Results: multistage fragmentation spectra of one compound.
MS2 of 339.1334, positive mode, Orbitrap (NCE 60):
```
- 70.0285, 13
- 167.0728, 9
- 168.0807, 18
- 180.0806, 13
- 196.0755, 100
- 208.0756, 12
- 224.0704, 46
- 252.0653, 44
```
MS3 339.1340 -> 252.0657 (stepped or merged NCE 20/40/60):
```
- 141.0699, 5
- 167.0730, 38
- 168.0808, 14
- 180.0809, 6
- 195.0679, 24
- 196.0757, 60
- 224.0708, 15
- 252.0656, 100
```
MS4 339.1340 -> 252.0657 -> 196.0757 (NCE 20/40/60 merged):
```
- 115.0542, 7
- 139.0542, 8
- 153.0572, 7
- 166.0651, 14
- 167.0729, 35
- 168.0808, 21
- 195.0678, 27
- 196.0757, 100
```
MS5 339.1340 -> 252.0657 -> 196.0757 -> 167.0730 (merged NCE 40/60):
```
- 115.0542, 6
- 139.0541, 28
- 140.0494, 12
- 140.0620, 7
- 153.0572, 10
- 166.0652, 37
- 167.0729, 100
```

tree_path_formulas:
C19H19N2O4+ -(C4H9NO)-> C15H10NO3+ -(C2O2)-> C13H10NO+ -(CHO)-> C12H9N+
Adduct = [M+H]+
Formula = C19H18N2O4
Smiles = c1cccc2c1Oc1ccc(C(=O)N3CCOCC3)cc1N(C)C2=O
